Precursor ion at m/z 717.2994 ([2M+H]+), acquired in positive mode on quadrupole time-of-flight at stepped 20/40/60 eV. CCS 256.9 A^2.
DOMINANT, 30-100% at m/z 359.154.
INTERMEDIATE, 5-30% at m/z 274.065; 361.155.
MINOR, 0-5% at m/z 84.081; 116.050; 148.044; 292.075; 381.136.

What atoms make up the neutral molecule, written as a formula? C18H22N4O2S
Which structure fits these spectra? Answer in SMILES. Cc1nn(Cc2ccccc2C#N)c(C)c1S(=O)(=O)N1CCCCC1
Name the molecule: 2-{[3,5-dimethyl-4-(piperidine-1-sulfonyl)-1H-pyrazol-1-yl]methyl}benzonitrile
